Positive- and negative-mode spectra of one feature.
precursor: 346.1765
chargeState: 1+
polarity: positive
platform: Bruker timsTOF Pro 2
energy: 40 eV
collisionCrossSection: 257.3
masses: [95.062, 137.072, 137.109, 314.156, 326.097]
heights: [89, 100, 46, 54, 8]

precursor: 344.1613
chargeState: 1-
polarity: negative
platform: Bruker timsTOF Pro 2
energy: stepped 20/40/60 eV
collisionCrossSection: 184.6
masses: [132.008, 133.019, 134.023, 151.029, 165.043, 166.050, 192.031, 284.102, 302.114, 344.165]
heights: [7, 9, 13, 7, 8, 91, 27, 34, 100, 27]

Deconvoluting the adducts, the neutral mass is 345.1692 from 346.1765 as [M+H]+, 345.1686 from 344.1613 as [M-H]-.
Question: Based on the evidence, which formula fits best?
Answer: C18H23N3O4
Question: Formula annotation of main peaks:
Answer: from the [M+H]+ precursor, 314.156 C17H20N3O3+; 137.072 C7H9N2O+; 95.062 C5H7N2+
Question: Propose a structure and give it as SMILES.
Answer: COC(=O)c1cccc(NC(=O)CCc2cnn(C)c2)c1OC(C)C
